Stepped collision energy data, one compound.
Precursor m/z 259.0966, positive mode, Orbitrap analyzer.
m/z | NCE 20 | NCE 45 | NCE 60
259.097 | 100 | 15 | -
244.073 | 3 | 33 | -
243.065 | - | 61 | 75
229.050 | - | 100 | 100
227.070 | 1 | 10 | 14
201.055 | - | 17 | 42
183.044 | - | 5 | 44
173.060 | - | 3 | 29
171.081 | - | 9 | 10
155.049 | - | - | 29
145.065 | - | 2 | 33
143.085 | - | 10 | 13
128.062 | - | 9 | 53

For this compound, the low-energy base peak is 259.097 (C15H15O4+) and the high-energy base peak is 229.050 (C13H9O4+).
Adduct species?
[M+H]+
Molecular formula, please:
C15H14O4
What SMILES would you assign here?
c12oc(=O)ccc1cc1c(c2OC)OC(C)(C)C=C1
Name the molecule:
Luvangetin
